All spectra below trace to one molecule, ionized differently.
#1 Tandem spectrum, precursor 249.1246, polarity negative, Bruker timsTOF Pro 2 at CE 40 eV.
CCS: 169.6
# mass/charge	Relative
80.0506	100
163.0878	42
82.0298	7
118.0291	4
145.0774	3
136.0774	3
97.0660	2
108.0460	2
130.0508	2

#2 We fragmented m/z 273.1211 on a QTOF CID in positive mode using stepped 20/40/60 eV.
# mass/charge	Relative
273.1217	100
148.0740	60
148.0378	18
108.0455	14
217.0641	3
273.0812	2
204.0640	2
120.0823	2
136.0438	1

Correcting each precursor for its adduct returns 250.1319 from 249.1246 as [M-H]-, 250.1319 from 273.1211 as [M+Na]+.
What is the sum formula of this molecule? C13H18N2O3
Which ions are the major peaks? from the [M-H]- precursor, 163.0878 C9H11N2O-, 145.0774 C9H9N2-, 118.0291 C7H4NO-, 82.0298 C4H4NO-, 80.0506 C5H6N-
Output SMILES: C(=O)(c1cccn1C)N(CC(C)C(=O)O)C1CC1
